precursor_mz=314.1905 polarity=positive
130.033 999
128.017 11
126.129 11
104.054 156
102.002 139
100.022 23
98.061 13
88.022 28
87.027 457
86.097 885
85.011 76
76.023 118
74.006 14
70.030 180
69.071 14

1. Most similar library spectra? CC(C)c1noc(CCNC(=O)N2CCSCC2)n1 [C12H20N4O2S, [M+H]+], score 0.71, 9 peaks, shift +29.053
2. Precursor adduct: [M+H]+
3. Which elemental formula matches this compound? C15H27N3O2S
4. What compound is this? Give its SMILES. CC(C)(CNC(=O)C(=O)N1CCSCC1)N1CCCCC1
5. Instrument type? Bruker timsTOF Pro 2
6. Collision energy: 60 eV
7. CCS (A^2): 177.1
